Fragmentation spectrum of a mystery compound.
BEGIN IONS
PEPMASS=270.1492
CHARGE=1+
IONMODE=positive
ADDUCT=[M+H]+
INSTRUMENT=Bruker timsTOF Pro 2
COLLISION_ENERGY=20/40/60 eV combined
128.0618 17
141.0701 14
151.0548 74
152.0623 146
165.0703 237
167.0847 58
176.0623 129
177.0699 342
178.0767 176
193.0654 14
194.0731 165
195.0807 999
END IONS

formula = C17H19NO2
groups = amide, alcohol, benzene ring
smiles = CC(O)CNC(=O)c1ccccc1Cc1ccccc1
